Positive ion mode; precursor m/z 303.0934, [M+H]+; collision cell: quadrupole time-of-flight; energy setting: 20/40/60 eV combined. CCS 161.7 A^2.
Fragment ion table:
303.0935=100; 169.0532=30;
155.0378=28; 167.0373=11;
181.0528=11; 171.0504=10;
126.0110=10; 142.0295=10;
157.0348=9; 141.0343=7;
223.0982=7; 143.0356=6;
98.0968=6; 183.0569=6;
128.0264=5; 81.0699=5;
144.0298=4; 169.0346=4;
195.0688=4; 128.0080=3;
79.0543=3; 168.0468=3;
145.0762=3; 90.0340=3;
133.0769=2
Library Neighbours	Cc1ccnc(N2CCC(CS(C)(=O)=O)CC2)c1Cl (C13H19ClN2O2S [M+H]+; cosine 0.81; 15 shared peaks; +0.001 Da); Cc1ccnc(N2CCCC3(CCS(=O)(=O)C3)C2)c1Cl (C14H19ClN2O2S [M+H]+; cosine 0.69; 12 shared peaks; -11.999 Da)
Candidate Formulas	C13H19ClN2O2S (+1.8 ppm), C18H16ClFO (-4.1 ppm), C22H10N2 (+5.7 ppm), C12H8F2N8 (+7.0 ppm); 55 CHNOPSFCl formulas within 10 ppm
Formula	C13H19ClN2O2S
Precursor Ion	C13H20ClN2O2S+
Smiles	Cc1ccnc(N2CCCC(CS(C)(=O)=O)C2)c1Cl
